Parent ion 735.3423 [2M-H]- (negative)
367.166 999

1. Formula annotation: C21H24N2O4
2. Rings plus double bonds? 11
3. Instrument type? Bruker timsTOF Pro 2
4. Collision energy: 20 eV
5. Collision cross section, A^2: 264.2
